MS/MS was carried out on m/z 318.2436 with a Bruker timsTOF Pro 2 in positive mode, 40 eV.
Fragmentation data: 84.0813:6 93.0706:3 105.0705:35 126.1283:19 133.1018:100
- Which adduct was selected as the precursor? [M+H]+
- Enter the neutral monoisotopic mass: 317.2355
- The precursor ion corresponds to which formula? C20H32NO2+
- Note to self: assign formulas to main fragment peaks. 133.1018 C10H13+, 126.1283 C8H16N+, 105.0705 C8H9+
- formula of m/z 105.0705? C8H9+
- Which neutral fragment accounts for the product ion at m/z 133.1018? C10H19NO2
- Hallmark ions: 84.0813 = tetrahydropyridinium (piperidine type)
- Which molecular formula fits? C20H31NO2
- Total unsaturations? 6
- Does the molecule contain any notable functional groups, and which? amide, alcohol, benzene ring, piperidine
- Proposed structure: CCCC1(O)CCN(C(=O)CC(C)(C)c2ccc(C)cc2)CC1
